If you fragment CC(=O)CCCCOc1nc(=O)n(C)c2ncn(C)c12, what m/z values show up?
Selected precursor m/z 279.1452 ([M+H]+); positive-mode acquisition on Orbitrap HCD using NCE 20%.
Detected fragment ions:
abundant [>30%]: 99.080 [C6H11O+] | less abundant [5-30%]: 43.018 [C2H3O+], 181.072 [C7H9N4O2+]
